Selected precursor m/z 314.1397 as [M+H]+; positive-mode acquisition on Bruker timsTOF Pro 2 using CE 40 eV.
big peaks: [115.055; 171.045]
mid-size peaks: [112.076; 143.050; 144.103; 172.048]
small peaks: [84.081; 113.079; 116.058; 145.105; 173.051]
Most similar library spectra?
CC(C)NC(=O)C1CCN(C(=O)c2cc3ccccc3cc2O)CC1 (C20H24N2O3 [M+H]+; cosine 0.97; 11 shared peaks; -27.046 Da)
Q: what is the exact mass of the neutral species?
313.1314
Neutral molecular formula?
C18H19NO4
Precursor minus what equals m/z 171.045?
C7H13NO2
Peaks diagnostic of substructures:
84.081 = tetrahydropyridinium (piperidine type)
Which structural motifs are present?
ester, amide, phenol, methoxy, benzene ring, piperidine
Structure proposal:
COC(=O)C1CCN(C(=O)c2cc3ccccc3cc2O)CC1
